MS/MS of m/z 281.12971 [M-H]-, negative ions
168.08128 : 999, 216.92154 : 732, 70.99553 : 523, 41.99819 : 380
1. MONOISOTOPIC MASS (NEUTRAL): 282.1368
2. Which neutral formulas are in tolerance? C8H20FN6O2P (+0.2 ppm), C17H18N2O2 (+0.6 ppm), C12H19ClN6 (+3.6 ppm); 11 CHNOPSFCl formulas within 5 ppm
3. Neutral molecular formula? C17H18N2O2
4. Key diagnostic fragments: 41.99819 = cyanate
5. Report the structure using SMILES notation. Cc1cccc(-c2cncc(C(=O)NC3CCOC3)c2)c1
6. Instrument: Orbitrap ID-X
7. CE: 60% (normalized)
